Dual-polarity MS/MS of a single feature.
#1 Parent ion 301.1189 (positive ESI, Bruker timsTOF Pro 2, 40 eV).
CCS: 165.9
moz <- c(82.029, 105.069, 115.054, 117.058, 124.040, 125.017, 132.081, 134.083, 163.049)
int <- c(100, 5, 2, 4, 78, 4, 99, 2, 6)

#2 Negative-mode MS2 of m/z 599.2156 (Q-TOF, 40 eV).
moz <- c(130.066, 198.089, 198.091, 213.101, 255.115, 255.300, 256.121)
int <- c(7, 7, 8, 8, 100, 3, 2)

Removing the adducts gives 300.1116 from 301.1189 as [M+H]+; 300.1114 from 599.2156 as [2M-H]-.
- Best-fit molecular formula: C16H16N2O4
- Give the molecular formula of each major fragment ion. from the [M+H]+ precursor, 132.081 C9H10N+, 124.040 C6H6NO2+, 117.058 C8H7N+, 105.069 C8H9+, 82.029 C4H4NO+
- Structure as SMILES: Cc1noc(C)c1C(=O)N1CCc2ccccc2C1C(=O)O
- What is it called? 2-(3,5-dimethyl-1,2-oxazole-4-carbonyl)-1,2,3,4-tetrahydroisoquinoline-1-carboxylic acid
